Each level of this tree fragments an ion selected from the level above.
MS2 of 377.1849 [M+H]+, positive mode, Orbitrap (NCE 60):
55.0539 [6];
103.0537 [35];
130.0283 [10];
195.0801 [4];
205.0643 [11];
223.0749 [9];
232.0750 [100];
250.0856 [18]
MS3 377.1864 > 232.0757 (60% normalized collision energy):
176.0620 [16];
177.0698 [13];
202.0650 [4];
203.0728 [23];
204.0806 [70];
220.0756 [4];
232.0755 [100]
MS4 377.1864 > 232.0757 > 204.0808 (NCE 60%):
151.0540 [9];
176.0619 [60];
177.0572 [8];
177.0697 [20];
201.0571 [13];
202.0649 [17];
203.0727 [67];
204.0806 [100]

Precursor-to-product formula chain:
C23H25N2O3+ -(C7H15NO2)-> C16H10NO+ -(CO)-> C15H10N+
Question: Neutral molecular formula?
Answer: C23H24N2O3
Question: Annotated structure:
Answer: O=C(NC1CCCCC1)C(Cc1ccccc1)N1C(=O)c2ccccc2C1=O
